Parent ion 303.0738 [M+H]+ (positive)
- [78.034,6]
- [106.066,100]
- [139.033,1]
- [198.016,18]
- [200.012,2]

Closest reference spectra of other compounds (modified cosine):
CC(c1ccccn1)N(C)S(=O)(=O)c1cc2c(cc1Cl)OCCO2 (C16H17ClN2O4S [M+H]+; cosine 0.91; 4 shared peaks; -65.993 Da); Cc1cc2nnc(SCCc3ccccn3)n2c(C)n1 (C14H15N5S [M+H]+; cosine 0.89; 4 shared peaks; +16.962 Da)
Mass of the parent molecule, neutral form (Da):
302.0660
Formulas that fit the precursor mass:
C10H17ClF2N2O2S (-0.7 ppm), C8H13F3N4O3S (+1.6 ppm), C14H14N4S2 (+1.8 ppm), C10H19FO5S2 (+2.4 ppm), C15H14ClF3O (-6.6 ppm); 64 CHNOPSFCl formulas within 10 ppm
Q: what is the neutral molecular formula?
C14H14N4S2
Output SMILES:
Cn1c(SCCc2ccccn2)nnc1-c1cccs1
Exam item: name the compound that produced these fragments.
2-(2-{[4-methyl-5-(thiophen-2-yl)-4H-1,2,4-triazol-3-yl]sulfanyl}ethyl)pyridine
Which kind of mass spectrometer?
Bruker timsTOF Pro 2
Which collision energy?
40 eV
CCS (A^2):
167.8
